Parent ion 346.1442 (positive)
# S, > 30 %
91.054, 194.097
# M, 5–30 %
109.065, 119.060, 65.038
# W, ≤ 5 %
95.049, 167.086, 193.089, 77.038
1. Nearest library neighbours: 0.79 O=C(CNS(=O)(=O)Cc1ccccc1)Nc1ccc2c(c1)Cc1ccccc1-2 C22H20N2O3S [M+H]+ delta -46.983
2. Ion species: [M+H]+
3. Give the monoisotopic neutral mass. 345.1365
4. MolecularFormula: C22H19NO3
5. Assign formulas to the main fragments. 194.097 C14H12N+, 109.065 C7H9O+, 91.054 C7H7+, 65.038 C5H5+
6. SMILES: COC(=O)c1ccccc1OC(=Nc1ccc(C)cc1)c1ccccc1
7. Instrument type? Orbitrap ID-X
8. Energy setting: 60% (normalized)
